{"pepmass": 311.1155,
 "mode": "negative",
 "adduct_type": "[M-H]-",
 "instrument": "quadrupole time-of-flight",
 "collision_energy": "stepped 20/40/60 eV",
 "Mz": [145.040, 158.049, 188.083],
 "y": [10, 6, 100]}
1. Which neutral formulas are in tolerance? C16H16N4O3 (+1.7 ppm), C12H21FO8 (+2.3 ppm), C13H20N4O3S (-9.1 ppm), C11H14F2N8O (-9.9 ppm); 41 CHNOPSFCl formulas within 10 ppm
2. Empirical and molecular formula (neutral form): C16H16N4O3
3. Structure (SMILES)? CN(Cc1nc2ccccc2c(=O)[nH]1)C(=O)NCc1ccco1
